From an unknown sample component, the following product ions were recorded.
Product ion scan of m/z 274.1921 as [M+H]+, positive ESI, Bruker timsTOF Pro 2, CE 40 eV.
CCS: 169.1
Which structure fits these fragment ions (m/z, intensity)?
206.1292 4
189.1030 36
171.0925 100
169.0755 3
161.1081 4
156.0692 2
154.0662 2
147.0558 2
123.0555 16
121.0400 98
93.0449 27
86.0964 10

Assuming [M+H]+, what neutral mass results? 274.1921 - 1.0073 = 273.1848 Da.
A 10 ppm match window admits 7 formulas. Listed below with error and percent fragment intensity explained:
C13H24FN3O2 -1.6 ppm, 3%
C16H23N3O +2.6 ppm, 98%
C14H28NO2P -3.4 ppm, 16%
C11H23F4N3 +7.4 ppm, 16%
C9H20FN9 +8.2 ppm, 67%
Scoring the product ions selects C16H23N3O (mass error +2.6 ppm, RDBE 7).
Fragment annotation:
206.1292 C11H16N3O+, loss of C5H8
189.1030 C11H13N2O+, loss of C5H11N
171.0925 C11H11N2+, loss of C5H13NO
169.0755 C11H9N2+, loss of C5H15NO
161.1081 C10H13N2+, loss of C6H11NO
123.0555 C6H7N2O+, loss of C10H17N
121.0400 C6H5N2O+, loss of C10H19N
93.0449 C5H5N2+, loss of C11H19NO
86.0964 C5H12N+, loss of C11H12N2O
Give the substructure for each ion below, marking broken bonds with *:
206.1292 *Nc1ncccc1C(=O)N1CCC(C)C1
161.1081 *c1cccnc1NC1CCCC1
123.0555 *Nc1ncccc1C(*)=O
121.0400 *Nc1ncccc1C(*)=O
Final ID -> CC1CCN(C(=O)c2cccnc2NC2CCCC2)C1 | C16H23N3O
